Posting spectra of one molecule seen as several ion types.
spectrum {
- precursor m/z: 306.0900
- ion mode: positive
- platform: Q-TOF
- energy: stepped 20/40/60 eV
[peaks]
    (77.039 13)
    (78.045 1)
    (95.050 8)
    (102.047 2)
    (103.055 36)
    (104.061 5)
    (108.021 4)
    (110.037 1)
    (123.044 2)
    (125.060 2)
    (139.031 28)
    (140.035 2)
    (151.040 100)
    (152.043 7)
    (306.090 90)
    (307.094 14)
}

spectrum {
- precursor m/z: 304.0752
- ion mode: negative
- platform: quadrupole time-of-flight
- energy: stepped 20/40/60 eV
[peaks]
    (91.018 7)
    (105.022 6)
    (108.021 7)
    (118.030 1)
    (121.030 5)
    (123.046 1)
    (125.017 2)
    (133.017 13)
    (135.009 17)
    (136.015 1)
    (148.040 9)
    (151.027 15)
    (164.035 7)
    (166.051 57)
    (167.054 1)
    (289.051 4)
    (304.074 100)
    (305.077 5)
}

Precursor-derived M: 305.0827 from 306.0900 as [M+H]+; 305.0825 from 304.0752 as [M-H]-.
formula	C16H16ClNO3
fragments	from the [M+H]+ precursor, 151.040 C8H7O3+; 139.031 C8H8Cl+; 103.055 C8H7+; 95.050 C6H7O+; 77.039 C6H5+
name	N-[2-(4-chlorophenyl)ethyl]-2-hydroxy-4-methoxybenzamide
smiles	COc1ccc(C(=O)NCCc2ccc(Cl)cc2)c(O)c1
